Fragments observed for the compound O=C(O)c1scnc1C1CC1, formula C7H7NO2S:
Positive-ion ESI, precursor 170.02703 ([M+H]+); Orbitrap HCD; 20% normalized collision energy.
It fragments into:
big peaks: m/z 124.02164 [C6H6NS+], 152.01649 [C7H6NOS+], 170.02712 [C7H8NO2S+]
mid-size peaks: m/z 79.02137, 97.01080, 100.02160 [C4H6NS+], 141.99588 [C5H4NO2S+]
